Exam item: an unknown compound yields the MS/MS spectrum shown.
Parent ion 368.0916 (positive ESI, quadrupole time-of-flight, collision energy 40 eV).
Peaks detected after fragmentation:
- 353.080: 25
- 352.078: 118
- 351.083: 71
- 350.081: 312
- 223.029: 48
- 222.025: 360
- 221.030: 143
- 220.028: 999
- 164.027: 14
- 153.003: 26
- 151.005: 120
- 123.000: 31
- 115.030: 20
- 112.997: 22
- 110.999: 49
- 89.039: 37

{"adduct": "[M+H]+", "formula": "C18H14ClN5O2", "smiles": "c1cc2c(c(NC(=O)c3nn(-c4cccc(Cl)c4)nc3C)c1)C(=O)NC2"}
